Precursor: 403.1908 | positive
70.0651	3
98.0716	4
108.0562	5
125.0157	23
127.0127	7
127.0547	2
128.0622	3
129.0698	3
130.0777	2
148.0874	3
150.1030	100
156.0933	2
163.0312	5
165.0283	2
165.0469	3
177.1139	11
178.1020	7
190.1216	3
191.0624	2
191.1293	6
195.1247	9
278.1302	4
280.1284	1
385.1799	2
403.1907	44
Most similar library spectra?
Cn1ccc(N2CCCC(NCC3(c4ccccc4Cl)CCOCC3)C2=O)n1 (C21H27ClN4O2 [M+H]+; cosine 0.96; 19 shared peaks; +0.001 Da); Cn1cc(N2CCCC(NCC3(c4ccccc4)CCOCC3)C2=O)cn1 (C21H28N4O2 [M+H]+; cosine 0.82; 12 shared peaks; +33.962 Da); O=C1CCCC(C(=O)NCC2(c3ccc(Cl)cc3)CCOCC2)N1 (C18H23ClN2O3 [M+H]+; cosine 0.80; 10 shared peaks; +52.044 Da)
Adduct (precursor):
[M+H]+
Best-fit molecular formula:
C21H27ClN4O2
Give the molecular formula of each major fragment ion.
177.1139 C9H13N4+, 150.1030 C8H12N3+, 125.0157 C7H6Cl+
Any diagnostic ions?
125.0157 = chlorobenzyl
Groups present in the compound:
lactam, secondary amine, benzene ring, pyrazole, aryl chloride
Report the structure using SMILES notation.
Cn1ccc(N2CCCC(NCC3(c4ccc(Cl)cc4)CCOCC3)C2=O)n1
Best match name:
3-({[4-(4-chlorophenyl)oxan-4-yl]methyl}amino)-1-(1-methyl-1H-pyrazol-3-yl)piperidin-2-one
MS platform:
Bruker timsTOF Pro 2
Which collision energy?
stepped 20/40/60 eV
CCS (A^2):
202.6
